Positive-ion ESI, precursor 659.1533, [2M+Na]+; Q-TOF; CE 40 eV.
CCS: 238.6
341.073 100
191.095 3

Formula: C13H13F3N2O4
Smiles: Cc1nc(C(F)(F)F)ccc1C(=O)NC1CCOC1C(=O)O
Name: rac-(2R,3S)-3-[2-methyl-6-(trifluoromethyl)pyridine-3-amido]oxolane-2-carboxylic acid
